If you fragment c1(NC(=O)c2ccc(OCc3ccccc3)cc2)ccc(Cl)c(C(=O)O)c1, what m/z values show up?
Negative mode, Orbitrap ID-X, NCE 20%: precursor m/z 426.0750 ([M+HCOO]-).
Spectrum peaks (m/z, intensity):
183.0810; 29 = C13H11O-
230.0367; 88 = C13H9ClNO-
289.0142; 29
300.1014; 49
336.0786; 902 = C20H15ClNO2-
380.0684; 1000 = C21H15ClNO4-
